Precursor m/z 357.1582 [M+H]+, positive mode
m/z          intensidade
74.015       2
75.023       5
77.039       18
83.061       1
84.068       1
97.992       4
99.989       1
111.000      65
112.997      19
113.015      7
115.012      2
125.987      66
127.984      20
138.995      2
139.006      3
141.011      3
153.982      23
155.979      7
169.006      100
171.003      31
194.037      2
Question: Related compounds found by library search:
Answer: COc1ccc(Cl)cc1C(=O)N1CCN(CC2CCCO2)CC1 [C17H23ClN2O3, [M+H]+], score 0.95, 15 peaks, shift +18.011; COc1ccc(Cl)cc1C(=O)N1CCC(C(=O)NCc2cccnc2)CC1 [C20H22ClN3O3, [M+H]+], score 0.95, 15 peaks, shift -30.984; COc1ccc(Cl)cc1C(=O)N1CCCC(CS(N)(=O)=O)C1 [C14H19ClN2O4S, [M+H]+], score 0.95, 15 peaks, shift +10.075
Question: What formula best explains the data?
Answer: C17H25ClN2O4
Question: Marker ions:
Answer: 77.039 = phenyl
Question: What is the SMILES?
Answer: COCC(COC)N1CCN(C(=O)c2cc(Cl)ccc2OC)CC1
Question: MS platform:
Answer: Bruker timsTOF Pro 2
Question: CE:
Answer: 60 eV
Question: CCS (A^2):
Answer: 185.1
